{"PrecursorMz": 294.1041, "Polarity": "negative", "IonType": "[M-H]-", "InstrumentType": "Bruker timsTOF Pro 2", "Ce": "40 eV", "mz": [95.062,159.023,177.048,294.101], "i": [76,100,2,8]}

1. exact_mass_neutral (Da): 295.1103
2. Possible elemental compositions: C9H18FN5O3S (-0.2 ppm), C12H17N5O2S (+3.7 ppm), C7H18ClN9S (+6.6 ppm), C17H17N3S (-10.0 ppm); 32 CHNOPSFCl formulas within 10 ppm
3. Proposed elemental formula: C12H17N5O2S
4. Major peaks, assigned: 159.023 C5H7N2O2S-, 95.062 C5H7N2-
5. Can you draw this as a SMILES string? CCn1cc(S(=O)(=O)Nc2cccnc2N(C)C)cn1
6. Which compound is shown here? N-[2-(dimethylamino)pyridin-3-yl]-1-ethyl-1H-pyrazole-4-sulfonamide
